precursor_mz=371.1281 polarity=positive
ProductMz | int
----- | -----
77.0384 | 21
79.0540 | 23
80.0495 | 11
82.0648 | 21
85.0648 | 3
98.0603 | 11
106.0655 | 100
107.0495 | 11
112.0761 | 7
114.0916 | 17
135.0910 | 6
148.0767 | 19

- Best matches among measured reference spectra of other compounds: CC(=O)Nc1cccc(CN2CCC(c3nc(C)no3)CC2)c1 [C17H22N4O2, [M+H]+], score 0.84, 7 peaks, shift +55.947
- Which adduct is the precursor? [M+H]+
- So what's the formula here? C16H22N2O6S
- Formula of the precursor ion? C16H23N2O6S+
- Label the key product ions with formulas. 106.0655 C7H8N+, 82.0648 C5H8N+, 79.0540 C6H7+
- Moieties: carboxylic acid; amide; methoxy; sulfonamide; benzene ring; pyrrolidine
- Compound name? 1-(5-acetamido-2-methylbenzenesulfonyl)-2-(methoxymethyl)pyrrolidine-2-carboxylic acid
- Structure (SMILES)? C1(COC)(C(=O)O)CCCN1S(=O)(=O)c1cc(NC(C)=O)ccc1C
- Which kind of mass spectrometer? Bruker timsTOF Pro 2
- Energy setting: 60 eV
- Collision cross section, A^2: 176.6
